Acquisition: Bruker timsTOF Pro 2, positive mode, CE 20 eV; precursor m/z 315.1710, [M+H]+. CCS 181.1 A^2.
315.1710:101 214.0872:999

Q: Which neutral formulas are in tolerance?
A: C18H22N2O3 (+2.2 ppm), C13H23ClN6O (+4.9 ppm), C11H27FN4OS2 (+8.6 ppm); 36 CHNOPSFCl formulas within 10 ppm
Q: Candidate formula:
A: C18H22N2O3
Q: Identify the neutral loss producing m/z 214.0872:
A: C5H11NO
Q: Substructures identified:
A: amide, methoxy, benzene ring
Q: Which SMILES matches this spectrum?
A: COC1(C)CN(C(=O)CCCc2ncc(-c3ccccc3)o2)C1
